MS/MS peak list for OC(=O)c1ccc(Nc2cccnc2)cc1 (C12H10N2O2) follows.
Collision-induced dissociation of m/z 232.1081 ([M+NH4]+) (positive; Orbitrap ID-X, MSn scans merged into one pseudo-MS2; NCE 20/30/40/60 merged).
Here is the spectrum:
**> 30 %** 146.071 171.092 [C11H11N2+] 214.098 232.108
**5–30 %** 75.023 [C6H3+] 102.034 [C7H4N+] 120.044 [C7H6NO+] 129.045 130.040
**≤ 5 %** 51.023 69.033 87.044 92.050 [C6H6N+] 147.055 155.060
